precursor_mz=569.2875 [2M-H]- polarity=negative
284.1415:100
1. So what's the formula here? C16H19N3O2
2. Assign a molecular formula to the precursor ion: C32H37N6O4-
3. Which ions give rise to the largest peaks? 284.1415 C16H18N3O2-
4. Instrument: Bruker timsTOF Pro 2
5. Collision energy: 40 eV
6. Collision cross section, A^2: 226.8
